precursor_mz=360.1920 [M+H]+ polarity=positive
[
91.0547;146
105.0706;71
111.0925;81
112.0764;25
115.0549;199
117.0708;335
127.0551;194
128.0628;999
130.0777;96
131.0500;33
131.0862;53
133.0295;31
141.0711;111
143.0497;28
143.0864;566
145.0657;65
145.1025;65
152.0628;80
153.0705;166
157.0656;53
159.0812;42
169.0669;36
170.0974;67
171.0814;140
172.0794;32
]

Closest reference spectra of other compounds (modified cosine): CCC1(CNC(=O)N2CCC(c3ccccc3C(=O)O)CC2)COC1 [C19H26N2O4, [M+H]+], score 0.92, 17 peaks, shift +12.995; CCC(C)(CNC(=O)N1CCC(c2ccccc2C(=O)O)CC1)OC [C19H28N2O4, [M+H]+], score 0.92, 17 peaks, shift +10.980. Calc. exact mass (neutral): 359.1845. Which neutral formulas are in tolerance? C19H25N3O4 (+0.6 ppm), C12H30FN5O2S2 (+6.2 ppm), C14H31FNO6P (-7.2 ppm); 49 CHNOPSFCl formulas within 10 ppm. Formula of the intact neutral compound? C19H25N3O4. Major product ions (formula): 143.0864 C11H11+, 128.0628 C10H8+, 117.0708 C9H9+. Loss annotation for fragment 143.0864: C8H15N3O4. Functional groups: carboxylic acid; amide; urea; benzene ring; piperidine. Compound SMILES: NC(=O)C1CCC(NC(=O)N2CCC(c3ccccc3C(=O)O)CC2)C1. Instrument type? Bruker timsTOF Pro 2. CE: 60 eV. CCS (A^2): 191.2.
